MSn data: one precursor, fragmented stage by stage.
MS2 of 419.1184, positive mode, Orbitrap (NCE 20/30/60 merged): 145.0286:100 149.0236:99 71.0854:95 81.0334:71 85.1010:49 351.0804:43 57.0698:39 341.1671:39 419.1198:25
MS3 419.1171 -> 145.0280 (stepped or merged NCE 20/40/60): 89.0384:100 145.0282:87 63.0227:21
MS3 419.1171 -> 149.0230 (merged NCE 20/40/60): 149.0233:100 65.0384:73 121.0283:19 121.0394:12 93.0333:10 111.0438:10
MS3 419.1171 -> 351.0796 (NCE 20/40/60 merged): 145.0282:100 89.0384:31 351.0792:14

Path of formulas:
C22H19N4O3S+ -(C13H14N4OS)-> C9H5O2+
C22H19N4O3S+ -(C3H4N2)-> C19H15N2O3S+
Q: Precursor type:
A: [M+H]+
Q: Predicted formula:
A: C22H18N4O3S
Q: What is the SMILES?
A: C(=O)(c1cc2ccccc2o1)N(CCn1cccn1)c1nc2ccc(OC)cc2s1
